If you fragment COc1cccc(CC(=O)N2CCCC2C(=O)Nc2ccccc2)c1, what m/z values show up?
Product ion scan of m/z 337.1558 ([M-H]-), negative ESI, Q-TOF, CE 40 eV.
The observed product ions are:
strong [above 30% of base peak] | 92.050 [C6H6N-]; 189.103 [C11H13N2O-]
medium [5-30%] | 161.072 [C9H9N2O-]
weak [below 5%] | 229.074
CCS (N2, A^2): 181.7
